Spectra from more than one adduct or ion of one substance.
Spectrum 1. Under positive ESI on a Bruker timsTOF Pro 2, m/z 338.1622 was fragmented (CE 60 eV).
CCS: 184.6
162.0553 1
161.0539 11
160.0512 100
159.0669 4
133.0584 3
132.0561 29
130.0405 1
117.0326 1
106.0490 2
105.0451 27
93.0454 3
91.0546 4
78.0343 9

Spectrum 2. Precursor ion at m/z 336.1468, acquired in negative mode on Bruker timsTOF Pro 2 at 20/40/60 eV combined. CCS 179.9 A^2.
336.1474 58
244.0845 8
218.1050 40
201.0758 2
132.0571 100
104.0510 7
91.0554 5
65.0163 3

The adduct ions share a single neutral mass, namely 337.1549 from 338.1622 as [M+H]+, 337.1541 from 336.1468 as [M-H]-.
FORMULA	C18H19N5O2
FRAGMENTS	from the [M-H]- precursor, 244.0845 C11H10N5O2-; 218.1050 C10H12N5O-; 132.0571 C7H6N3-; 104.0510 C7H6N-; 91.0554 C7H7-
SMILES	c1(C)ccn2ncc(C(=O)NCCNC(=O)Cc3ccccc3)c2n1
